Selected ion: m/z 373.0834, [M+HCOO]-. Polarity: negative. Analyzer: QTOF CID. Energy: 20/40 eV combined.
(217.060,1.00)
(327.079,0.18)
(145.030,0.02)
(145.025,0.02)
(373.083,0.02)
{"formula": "C15H15F3N2OS", "precursor_ion": "C16H16F3N2O3S-", "groups": "urea, benzene ring, thiophene, trifluoromethyl", "smiles": "O=C(NCCc1cccs1)NCc1ccc(C(F)(F)F)cc1", "name": "3-[2-(thiophen-2-yl)ethyl]-1-{[4-(trifluoromethyl)phenyl]methyl}urea"}
